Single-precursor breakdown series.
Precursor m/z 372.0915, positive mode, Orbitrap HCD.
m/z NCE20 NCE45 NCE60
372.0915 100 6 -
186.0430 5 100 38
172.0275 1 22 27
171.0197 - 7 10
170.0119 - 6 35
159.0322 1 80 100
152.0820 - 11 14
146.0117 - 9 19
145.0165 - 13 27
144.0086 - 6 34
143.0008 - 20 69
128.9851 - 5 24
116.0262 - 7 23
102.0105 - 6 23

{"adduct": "[M+H]+", "fragments": "186.0430 C7H9ClN3O+; 172.0275 C6H7ClN3O+; 170.0119 C6H5ClN3O+; 152.0820 C7H10N3O+; 145.0165 C5H6ClN2O+; 143.0008 C5H4ClN2O+; 128.9851 C4H2ClN2O+", "formula": "C16H16ClF2N3O3", "smiles": "COc1ncc(Cl)c(N2CCOC(c3ccc(OC(F)F)cc3)C2)n1"}
